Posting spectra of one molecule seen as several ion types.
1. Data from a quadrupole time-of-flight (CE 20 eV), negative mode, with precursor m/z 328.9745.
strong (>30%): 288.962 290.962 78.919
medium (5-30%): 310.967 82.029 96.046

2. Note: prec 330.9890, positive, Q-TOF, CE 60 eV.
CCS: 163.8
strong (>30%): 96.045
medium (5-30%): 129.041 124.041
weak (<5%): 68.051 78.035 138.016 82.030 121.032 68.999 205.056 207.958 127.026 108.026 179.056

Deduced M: 329.9818 from 328.9745 as [M-H]-; 329.9817 from 330.9890 as [M+H]+.
FORMULA: C12H9BrF2N2O2
FRAGMENTS: from the [M+H]+ precursor, 124.041 C6H6NO2+, 68.051 C4H6N+
SMILES: Cc1cc(CC(=O)Nc2c(F)cc(Br)cc2F)no1
